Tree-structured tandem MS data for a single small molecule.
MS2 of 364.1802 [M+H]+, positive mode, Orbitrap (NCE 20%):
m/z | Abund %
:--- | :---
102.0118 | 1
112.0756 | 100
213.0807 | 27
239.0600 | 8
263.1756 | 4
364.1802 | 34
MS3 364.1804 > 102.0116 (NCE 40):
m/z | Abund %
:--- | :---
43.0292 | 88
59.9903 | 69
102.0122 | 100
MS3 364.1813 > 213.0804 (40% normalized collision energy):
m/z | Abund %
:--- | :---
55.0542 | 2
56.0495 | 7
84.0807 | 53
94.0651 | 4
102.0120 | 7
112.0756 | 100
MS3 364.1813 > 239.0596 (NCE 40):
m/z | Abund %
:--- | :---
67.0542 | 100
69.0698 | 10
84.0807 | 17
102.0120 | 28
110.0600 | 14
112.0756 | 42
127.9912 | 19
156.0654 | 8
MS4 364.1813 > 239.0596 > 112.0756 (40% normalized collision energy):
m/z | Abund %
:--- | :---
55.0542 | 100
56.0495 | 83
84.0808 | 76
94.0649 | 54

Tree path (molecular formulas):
C17H26N5O2S+ -(C15H22N2O2)-> C2H4N3S+
C17H26N5O2S+ -(C9H13NO)-> C8H13N4OS+
C17H26N5O2S+ -(C8H15N)-> C9H11N4O2S+ -(C3HN3OS)-> C6H10NO+
formula	C17H25N5O2S
name	N1-({bicyclo[2.2.1]heptan-2-yl}methyl)-N4-(1,3,4-thiadiazol-2-yl)piperidine-1,4-dicarboxamide
smiles	O=C(Nc1nncs1)C1CCN(C(=O)NCC2CC3CCC2C3)CC1
